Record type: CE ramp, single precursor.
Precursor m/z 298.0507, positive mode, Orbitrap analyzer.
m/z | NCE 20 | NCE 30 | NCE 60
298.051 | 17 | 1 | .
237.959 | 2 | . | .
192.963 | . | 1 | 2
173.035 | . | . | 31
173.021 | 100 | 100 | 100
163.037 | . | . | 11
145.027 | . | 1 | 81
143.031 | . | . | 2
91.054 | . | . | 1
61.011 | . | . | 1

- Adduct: [M+H-H2O]+
- Main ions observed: 173.021 C8H4F3O+; 145.027 C7H4F3+
- Deduce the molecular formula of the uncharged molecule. C14H12F3NO2S
- Structure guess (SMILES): O=C(NCC(O)c1cccs1)c1cccc(C(F)(F)F)c1
